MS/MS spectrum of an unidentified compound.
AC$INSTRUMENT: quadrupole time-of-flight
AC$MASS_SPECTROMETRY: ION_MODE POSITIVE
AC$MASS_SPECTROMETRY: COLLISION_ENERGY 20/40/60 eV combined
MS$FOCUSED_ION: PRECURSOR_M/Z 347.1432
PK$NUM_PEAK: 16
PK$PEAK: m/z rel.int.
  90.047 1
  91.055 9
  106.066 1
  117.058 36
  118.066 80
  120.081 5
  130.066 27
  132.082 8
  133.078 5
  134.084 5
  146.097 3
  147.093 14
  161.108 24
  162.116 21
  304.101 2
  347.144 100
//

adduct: [M+H]+
formula: C18H22N2O3S
smiles: CCOc1ccc(S(=O)(=O)N2CCN(C)Cc3ccccc32)cc1
